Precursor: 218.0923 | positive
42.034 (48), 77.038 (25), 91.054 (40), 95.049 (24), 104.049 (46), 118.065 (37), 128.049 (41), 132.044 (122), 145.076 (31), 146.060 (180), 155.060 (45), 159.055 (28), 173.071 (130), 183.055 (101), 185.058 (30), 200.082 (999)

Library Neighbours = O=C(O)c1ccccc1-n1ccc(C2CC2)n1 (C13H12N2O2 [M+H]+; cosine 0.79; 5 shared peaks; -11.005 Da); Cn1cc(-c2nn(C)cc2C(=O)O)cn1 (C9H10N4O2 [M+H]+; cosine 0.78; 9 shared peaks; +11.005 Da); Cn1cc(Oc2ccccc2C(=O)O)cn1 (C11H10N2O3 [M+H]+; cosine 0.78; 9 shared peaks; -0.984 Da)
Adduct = [M+H]+
Candidate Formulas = C11H11N3O2 (-0.5 ppm), C8H15ClF3N (+2.4 ppm), C6H12ClN7 (+3.5 ppm), C6H14F3N3S (-4.7 ppm)
Formula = C11H11N3O2
Neutral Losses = H2O (water) to 200.082
Name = 1-methyl-4-(phenylamino)-1H-pyrazole-3-carboxylic acid
Smiles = Cn1cc(Nc2ccccc2)c(C(=O)O)n1
Instrument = Orbitrap ID-X, MSn scans merged into one pseudo-MS2
Collision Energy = NCE 15/20/40/60 merged
